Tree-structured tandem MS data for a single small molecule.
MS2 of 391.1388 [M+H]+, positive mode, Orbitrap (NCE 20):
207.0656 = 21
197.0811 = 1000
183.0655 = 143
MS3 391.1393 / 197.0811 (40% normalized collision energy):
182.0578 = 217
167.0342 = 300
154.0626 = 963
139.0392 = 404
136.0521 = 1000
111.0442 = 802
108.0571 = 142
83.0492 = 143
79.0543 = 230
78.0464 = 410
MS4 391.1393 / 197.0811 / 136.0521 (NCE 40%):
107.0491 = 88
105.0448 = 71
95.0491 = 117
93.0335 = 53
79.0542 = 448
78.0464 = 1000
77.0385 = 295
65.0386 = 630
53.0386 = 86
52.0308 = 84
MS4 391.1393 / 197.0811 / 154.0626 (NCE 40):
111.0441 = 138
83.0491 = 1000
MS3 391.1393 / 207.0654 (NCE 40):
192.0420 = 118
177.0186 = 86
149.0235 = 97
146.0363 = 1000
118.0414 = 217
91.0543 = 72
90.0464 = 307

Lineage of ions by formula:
C20H23O8+, minus C10H10O4 gives C10H13O4+, minus C2H5O2 gives C8H8O2+
C20H23O8+, minus C10H10O4 gives C10H13O4+, minus C2H3O gives C8H10O3+
C20H23O8+, minus C9H12O4 gives C11H11O4+
Neutral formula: C20H22O8. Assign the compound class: Isoflavonoids / Furanoisoflavonoids. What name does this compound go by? challenge-224. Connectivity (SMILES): COc1cc2c(c(OC)c1OC)OCC1c3cc(O)c(OC)c(OC)c3OC21.
